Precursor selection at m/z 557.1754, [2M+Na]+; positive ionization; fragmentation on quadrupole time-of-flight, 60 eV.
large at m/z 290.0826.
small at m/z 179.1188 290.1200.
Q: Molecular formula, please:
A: C13H17NO3S
